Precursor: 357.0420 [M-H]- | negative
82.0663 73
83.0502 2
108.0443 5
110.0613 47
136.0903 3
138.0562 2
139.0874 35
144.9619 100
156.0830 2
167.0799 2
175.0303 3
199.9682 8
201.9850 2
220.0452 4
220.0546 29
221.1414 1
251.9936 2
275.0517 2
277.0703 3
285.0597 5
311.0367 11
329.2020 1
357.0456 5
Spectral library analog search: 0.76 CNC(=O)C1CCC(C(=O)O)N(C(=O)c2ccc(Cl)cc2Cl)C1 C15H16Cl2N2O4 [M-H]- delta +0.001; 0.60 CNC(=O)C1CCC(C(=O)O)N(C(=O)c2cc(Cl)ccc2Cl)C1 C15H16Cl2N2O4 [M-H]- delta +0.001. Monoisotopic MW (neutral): 358.0487. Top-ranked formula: C15H16Cl2N2O4. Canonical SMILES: CNC(=O)C1CCC(C(=O)O)N(C(=O)c2cccc(Cl)c2Cl)C1. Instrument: Bruker timsTOF Pro 2. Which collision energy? 40 eV. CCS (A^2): 177.3.
